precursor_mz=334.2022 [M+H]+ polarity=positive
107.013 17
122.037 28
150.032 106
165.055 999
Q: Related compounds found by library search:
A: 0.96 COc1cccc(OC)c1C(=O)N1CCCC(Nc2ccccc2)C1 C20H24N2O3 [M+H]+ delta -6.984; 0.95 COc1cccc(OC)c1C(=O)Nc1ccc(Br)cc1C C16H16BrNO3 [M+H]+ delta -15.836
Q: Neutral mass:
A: 333.1940
Q: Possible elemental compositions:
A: C19H27NO4 (+2.7 ppm), C9H26ClF2N9 (-5.6 ppm), C16H31NO4S (-7.4 ppm), C12H24FN7O3 (+7.4 ppm), C15H29FN3O2P (-9.7 ppm); 20 CHNOPSFCl formulas within 10 ppm
Q: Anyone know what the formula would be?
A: C19H27NO4
Q: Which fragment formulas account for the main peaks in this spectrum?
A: 165.055 C9H9O3+, 150.032 C8H6O3+
Q: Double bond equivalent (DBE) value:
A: 7
Q: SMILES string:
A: COc1cccc(OC)c1C(=O)N1CCCC1C1CCCCC1O
Q: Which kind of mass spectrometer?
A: Bruker timsTOF Pro 2
Q: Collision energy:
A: 40 eV
Q: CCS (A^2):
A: 174.9
